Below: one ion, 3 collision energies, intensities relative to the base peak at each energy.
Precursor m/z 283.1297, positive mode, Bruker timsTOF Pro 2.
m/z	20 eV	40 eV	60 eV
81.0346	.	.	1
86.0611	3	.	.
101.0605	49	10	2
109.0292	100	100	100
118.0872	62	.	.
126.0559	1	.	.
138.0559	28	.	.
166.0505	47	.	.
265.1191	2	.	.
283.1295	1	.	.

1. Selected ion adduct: [M+H]+
2. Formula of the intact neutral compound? C13H18N2O5
3. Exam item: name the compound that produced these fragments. methyl 4-{2-[(2-methylfuran-3-yl)formamido]acetamido}butanoate
4. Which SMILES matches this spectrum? C(CCNC(=O)CNC(=O)c1ccoc1C)C(=O)OC
